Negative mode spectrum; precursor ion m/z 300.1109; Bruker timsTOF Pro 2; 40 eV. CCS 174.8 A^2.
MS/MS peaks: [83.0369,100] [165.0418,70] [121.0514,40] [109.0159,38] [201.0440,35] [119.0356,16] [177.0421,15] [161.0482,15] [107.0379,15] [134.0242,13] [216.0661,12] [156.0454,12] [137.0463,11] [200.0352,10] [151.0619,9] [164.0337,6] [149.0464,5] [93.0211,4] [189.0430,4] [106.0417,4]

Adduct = [M-H]-
Precursor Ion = C14H14N5O3-
Fragments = 165.0418 C6H5N4O2-, 121.0514 C5H5N4-, 83.0369 C2H3N4-
Formula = C14H15N5O3
Smiles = c1cc(OC)ccc1N1CC(C(=O)Nc2nnc[nH]2)CC1=O
